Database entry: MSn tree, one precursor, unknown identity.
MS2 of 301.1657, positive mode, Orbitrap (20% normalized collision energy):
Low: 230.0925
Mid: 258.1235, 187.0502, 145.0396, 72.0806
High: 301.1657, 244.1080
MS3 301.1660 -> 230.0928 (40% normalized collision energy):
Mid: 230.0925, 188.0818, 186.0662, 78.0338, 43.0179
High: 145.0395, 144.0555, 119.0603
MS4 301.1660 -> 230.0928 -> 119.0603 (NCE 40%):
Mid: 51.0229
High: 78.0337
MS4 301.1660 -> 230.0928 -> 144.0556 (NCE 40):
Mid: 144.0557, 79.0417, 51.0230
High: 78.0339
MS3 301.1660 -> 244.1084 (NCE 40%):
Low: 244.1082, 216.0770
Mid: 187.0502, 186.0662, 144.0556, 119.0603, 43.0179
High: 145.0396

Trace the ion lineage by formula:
C16H21N4O2+ -(C4H9N)-> C12H12N3O2+ -(C5H5NO2)-> C7H7N2+
C16H21N4O2+ -(C4H9N)-> C12H12N3O2+ -(C4H6O2)-> C8H6N3+
C16H21N4O2+ -(C3H7N)-> C13H14N3O2+
Which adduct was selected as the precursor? [M+H]+. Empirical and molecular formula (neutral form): C16H20N4O2. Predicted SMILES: CN1CCCN(C(=O)c2c(-c3cccnc3)noc2C)CC1.
